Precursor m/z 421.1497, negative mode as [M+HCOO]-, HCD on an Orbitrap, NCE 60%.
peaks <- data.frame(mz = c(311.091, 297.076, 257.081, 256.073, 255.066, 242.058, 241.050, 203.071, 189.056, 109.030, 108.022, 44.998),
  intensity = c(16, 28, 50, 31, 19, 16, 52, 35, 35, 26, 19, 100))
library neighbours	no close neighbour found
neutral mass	376.1522
formula	C20H24O7
np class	Shikimates and Phenylpropanoids; Lignans
name	Cycloolivil
smiles	c1cc(O)c(OC)cc1C1c2cc(O)c(OC)cc2CC(O)(CO)C1CO
reported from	Cerbera manghas, Olea capensis, Stereospermum kunthianum and others
